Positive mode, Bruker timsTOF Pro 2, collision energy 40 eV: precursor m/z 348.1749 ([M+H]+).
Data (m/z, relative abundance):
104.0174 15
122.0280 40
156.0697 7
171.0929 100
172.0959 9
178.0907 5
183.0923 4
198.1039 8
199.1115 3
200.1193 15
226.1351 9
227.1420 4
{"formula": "C18H25N3O2S", "smiles": "CC(C)(C)S(=O)(=O)CCN1CC=C(c2c[nH]c3ncccc23)CC1"}
